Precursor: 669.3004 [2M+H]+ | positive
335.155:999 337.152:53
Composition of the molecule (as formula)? C16H22N4O2S. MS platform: Bruker timsTOF Pro 2. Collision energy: 20 eV. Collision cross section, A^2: 257.8.
